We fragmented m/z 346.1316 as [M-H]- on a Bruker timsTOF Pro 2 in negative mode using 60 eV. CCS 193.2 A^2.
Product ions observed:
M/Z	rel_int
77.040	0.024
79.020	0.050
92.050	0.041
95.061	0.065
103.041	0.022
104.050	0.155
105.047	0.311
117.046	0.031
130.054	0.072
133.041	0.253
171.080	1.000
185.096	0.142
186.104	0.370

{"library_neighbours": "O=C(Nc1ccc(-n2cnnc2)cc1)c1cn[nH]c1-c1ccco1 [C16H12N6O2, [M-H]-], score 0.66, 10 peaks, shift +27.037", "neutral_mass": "347.1382", "formula": "C19H17N5O2", "fragments": "186.104 C11H12N3-, 133.041 C7H5N2O-, 117.046 C7H5N2-, 105.047 C6H5N2-, 104.050 C7H6N-, 95.061 C5H7N2-, 92.050 C6H6N-", "groups": "amide, benzene ring, furan, imidazole, pyrazole", "smiles": "Cc1ncn(-c2ccc(NC(=O)c3cn[nH]c3-c3ccco3)cc2)c1C"}
